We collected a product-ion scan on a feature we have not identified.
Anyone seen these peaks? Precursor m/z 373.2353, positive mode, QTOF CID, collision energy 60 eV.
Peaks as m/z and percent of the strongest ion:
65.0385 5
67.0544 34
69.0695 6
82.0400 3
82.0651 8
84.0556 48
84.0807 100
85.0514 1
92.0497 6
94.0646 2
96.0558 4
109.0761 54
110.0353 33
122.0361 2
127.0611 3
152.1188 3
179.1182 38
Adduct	[M+H]+
Formula	C19H28N6O2
Rdbe	9
Smiles	CC(C)c1nc(C2(NC(=O)Nc3cnn(C(C)C4CC4)c3)CCCC2)no1
